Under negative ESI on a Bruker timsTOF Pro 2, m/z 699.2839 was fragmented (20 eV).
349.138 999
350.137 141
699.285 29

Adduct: [2M-H]-
Formula: C15H21F3N2O4
Precursor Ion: C30H41F6N4O8-
Fragments: 349.138 C15H20F3N2O4-
